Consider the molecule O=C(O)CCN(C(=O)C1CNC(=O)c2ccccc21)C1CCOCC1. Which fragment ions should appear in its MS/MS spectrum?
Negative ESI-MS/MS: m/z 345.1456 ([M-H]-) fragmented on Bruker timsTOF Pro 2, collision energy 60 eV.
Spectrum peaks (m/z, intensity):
mz,intensity
172.098,100
100.077,22
146.060,11
72.046,4
174.056,4
144.045,3
103.055,2
